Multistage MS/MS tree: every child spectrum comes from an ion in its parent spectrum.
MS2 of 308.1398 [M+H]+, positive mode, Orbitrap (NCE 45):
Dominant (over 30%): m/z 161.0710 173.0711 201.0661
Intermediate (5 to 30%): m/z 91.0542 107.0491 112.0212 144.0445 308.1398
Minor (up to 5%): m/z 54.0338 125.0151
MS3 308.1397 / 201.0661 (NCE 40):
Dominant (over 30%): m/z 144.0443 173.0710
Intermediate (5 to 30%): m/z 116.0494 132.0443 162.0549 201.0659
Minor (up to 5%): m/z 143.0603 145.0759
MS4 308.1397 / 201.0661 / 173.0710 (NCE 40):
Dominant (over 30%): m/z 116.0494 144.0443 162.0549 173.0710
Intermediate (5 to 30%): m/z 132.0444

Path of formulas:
C18H18N3O2+, minus C7H9N gives C11H9N2O2+, minus CO gives C10H9N2O+
What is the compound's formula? C18H17N3O2. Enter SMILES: Cc1nc(OCC(=O)NCc2ccccc2)c2ccccc2n1.
